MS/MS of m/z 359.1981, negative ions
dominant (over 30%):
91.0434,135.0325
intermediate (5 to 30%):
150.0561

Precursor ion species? [M-H]-. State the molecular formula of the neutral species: C20H28N2O4. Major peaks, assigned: 150.0561 C8H8NO2-; 135.0325 C7H5NO2-; 91.0434 C6H5N-. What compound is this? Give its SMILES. COC(=O)c1cccc(NC(=O)C2(CC(=O)NC(C)(C)C)CCCC2)c1. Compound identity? methyl 3-{1-[(tert-butylcarbamoyl)methyl]cyclopentaneamido}benzoate. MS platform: Bruker timsTOF Pro 2. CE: 60 eV. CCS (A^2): 192.2.
